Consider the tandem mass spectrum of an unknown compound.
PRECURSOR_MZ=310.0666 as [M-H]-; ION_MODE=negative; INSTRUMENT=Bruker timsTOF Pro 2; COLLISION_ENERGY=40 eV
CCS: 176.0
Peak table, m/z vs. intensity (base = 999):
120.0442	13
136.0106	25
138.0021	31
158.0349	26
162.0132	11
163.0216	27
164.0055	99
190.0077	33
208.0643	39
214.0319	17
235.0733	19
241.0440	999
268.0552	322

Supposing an [M-H]- ion, M works out to 310.0666 + 1.0073 = 311.0739 Da.
For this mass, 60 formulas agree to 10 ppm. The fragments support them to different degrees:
C13H14FN3O3S -0.4 ppm, 100%
C11H16F2NO5P +1.5 ppm, 100%
C16H13N3O2S +3.3 ppm, 100%
Result: C16H13N3O2S (+3.3 ppm, RDBE 12). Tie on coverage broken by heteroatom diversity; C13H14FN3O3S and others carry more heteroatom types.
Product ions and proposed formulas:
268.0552 C14H10N3OS-, loss of ketene (C2H2O)
190.0077 C8H4N3OS-, loss of C8H8O
Substructure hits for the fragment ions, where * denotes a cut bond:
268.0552 *Nc1nc2ccc(NC(=O)c3ccccc3)cc2s1
Verdict: N-(2-acetamido-1,3-benzothiazol-6-yl)benzamide, formula C16H13N3O2S, SMILES CC(=O)Nc1nc2ccc(NC(=O)c3ccccc3)cc2s1.
